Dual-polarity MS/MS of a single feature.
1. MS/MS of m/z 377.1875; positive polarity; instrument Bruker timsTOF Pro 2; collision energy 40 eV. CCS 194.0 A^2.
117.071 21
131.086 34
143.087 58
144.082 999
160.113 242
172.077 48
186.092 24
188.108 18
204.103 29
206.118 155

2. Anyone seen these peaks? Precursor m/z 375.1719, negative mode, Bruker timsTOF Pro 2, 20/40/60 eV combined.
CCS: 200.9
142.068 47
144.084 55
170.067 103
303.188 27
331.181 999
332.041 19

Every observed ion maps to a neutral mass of 376.1802 from 377.1875 as [M+H]+, 376.1792 from 375.1719 as [M-H]-.
formula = C23H24N2O3
fragments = from the [M+H]+ precursor, 206.118 C12H16NO2+, 172.077 C11H10NO+, 160.113 C11H14N+, 144.082 C10H10N+, 143.087 C11H11+
name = 1-[2-(4-methyl-1H-indol-3-yl)acetyl]-4-phenylpiperidine-4-carboxylic acid
smiles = c1cccc(C2(C(=O)O)CCN(C(=O)Cc3c[nH]c4cccc(C)c34)CC2)c1
